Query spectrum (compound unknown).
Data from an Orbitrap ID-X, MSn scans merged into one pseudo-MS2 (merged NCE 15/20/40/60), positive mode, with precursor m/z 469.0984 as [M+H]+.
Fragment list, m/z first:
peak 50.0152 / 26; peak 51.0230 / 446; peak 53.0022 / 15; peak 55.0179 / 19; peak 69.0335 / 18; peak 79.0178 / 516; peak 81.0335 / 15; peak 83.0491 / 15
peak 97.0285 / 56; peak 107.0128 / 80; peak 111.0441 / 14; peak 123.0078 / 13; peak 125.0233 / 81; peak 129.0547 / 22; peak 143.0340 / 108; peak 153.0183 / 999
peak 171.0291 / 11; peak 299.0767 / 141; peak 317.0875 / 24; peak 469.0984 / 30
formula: C20H20O13
smiles: O=C(OCC1OCC(OC(=O)c2cc(O)c(O)c(O)c2)C(O)C1O)c1cc(O)c(O)c(O)c1
name: Ginnalin a
main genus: Acer
